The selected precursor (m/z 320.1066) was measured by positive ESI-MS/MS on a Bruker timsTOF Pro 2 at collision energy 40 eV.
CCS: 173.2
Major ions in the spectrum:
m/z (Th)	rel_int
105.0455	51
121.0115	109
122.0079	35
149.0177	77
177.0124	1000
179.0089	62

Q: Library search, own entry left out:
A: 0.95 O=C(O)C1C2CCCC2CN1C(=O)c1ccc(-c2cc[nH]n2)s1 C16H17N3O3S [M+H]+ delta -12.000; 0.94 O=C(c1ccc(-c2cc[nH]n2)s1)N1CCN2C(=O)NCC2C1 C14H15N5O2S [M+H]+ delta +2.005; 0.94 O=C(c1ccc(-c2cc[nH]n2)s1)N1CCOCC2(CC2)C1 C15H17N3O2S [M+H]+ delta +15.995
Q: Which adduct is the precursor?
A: [M+H]+
Q: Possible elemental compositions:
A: C7H19ClFN7O2S (-0.1 ppm), C15H14F5NO (-0.7 ppm), C15H17N3O3S (+0.8 ppm), C15H15ClFN5 (-2.1 ppm), C10H24Cl2N3O2P (+3.1 ppm); 60 CHNOPSFCl formulas within 10 ppm
Q: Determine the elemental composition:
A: C15H17N3O3S
Q: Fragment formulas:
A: 177.0124 C8H5N2OS+, 149.0177 C7H5N2S+, 122.0079 C6H4NS+
Q: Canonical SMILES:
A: CC1CCN(C(=O)c2ccc(-c3cc[nH]n3)s2)C(C(=O)O)C1
